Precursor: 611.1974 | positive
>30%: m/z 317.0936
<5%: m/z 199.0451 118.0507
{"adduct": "[2M+Na]+", "neutral_mass": "294.1038", "formula": "C14H18N2O3S", "smiles": "COc1ccc(S(=O)(=O)n2nc(C)cc2C)c(C)c1C", "instrument": "Bruker timsTOF Pro 2", "collision_energy": "60 eV", "ccs": "245.5"}
